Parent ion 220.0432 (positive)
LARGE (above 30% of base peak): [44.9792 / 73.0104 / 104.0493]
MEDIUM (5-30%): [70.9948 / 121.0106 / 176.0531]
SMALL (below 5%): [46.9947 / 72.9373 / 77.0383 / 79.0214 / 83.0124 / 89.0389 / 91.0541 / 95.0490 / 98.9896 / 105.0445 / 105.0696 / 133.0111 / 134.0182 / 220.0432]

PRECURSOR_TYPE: [M+H]+
Molecular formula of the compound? C11H9NO2S
Are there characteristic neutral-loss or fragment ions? 77.0383 = phenyl
Q: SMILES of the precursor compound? Cc1nc(-c2ccccc2)sc1C(=O)O
MS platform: Orbitrap ID-X
Energy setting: NCE 60
